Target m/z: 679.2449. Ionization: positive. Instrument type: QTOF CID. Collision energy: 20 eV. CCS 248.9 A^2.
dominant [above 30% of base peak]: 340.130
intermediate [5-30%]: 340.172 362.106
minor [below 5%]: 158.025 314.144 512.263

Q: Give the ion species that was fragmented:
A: [2M+H]+
Q: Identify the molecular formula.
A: C16H16F3N3O2
